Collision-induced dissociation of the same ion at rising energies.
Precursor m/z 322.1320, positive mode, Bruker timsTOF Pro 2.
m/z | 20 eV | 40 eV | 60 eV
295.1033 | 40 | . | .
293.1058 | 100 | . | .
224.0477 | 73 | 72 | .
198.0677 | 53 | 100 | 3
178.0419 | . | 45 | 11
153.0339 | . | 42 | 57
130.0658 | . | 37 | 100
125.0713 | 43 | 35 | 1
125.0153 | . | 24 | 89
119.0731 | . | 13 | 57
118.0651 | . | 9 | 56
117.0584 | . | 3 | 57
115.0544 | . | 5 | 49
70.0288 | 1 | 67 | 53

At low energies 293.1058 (C15H18ClN2O2+) dominates the spectrum; 130.0658 (C9H8N+) does so at high energies.
Name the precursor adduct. [M+H]+
Formula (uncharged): C16H20ClN3O2
Suggested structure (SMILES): O=C(NC1C2CNCC21)N1CCOC(c2ccc(Cl)cc2)C1
